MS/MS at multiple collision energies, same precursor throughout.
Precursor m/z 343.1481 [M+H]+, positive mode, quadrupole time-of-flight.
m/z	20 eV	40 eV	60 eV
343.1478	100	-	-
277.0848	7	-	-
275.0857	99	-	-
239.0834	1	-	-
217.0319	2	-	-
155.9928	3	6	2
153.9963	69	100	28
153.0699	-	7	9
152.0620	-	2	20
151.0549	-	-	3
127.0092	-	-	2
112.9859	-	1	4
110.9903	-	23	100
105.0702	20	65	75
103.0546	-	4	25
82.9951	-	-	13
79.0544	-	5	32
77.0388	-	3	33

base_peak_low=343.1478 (C19H23N2O2S+); base_peak_high=110.9903 (C5H3OS+)
Question: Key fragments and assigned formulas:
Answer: 275.0857 C14H15N2O2S+, 153.9963 C6H4NO2S+, 110.9903 C5H3OS+, 105.0702 C8H9+, 103.0546 C8H7+, 82.9951 C4H3S+, 79.0544 C6H7+, 77.0388 C6H5+
Question: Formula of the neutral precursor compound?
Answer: C19H22N2O2S
Question: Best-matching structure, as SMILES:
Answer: C(=O)(c1ccc(C(N)=O)s1)N(CCc1ccccc1)C1CCCC1
Question: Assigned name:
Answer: N2-cyclopentyl-N2-(2-phenylethyl)thiophene-2,5-dicarboxamide
